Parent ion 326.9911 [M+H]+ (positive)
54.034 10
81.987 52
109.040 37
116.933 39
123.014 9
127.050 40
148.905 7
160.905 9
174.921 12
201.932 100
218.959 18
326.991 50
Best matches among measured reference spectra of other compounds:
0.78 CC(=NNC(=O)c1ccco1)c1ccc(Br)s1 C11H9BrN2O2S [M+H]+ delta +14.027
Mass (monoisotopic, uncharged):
325.9837
What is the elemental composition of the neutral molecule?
C11H11BrN4OS
Which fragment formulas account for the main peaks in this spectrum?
201.932 C6H5BrNS+, 109.040 C5H5N2O+, 81.987 C4H2S+
Inferred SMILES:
CC(=NNC(=O)c1cc(C)[nH]n1)c1ccc(Br)s1
MS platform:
Orbitrap ID-X, MSn scans merged into one pseudo-MS2
Collision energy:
merged NCE 20/30/40/60
